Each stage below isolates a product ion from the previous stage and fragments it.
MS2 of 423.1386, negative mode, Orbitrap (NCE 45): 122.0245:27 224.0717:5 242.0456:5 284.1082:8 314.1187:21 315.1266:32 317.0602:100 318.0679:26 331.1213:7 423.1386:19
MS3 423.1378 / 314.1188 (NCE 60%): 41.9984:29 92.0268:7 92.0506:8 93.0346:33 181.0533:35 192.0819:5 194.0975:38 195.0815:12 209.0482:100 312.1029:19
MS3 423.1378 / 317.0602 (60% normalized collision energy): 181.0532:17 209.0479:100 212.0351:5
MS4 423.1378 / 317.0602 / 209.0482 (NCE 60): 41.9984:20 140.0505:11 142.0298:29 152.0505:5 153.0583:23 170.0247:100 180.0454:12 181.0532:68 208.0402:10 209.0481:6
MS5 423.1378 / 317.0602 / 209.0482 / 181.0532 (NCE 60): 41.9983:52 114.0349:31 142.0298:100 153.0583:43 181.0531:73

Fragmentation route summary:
C23H23N2O4S-, minus C2H7NO2S gives C21H16NO2-
C23H23N2O4S-, minus C8H10 gives C15H13N2O4S-, minus C2H6NO2S gives C13H7NO2-, minus CO gives C12H7NO-
adduct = [M-H]-
formula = C23H24N2O4S
smiles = CN(C)S(=O)(=O)c1ccc(NC(=O)c2ccc(OCCc3ccccc3)cc2)cc1
